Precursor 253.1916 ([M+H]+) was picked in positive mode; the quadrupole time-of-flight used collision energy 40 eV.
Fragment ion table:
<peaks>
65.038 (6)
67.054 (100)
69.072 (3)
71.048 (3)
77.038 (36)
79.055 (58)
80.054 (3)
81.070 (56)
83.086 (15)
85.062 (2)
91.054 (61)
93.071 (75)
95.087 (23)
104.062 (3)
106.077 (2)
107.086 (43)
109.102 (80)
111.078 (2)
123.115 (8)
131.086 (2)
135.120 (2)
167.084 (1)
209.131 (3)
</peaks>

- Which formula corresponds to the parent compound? C14H24N2O2
- Annotated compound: 3-cyclopropyl-1-{3-oxaspiro[5.5]undecan-9-yl}urea
- What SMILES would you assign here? O=C(NC1CC1)NC1CCC2(CCOCC2)CC1
